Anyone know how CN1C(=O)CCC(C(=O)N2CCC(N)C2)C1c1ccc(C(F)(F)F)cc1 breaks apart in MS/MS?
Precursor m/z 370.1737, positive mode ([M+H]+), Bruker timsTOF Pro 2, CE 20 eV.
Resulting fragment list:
113.071 (116) 183.113 (661) 188.069 (696) 243.111 (90) 258.110 (35) 284.090 (43) 339.132 (60) 370.174 (999)
CCS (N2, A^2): 187.8
